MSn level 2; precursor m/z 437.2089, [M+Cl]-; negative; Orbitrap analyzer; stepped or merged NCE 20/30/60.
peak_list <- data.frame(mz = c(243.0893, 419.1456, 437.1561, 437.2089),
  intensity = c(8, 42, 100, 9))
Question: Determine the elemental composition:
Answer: C24H34O5
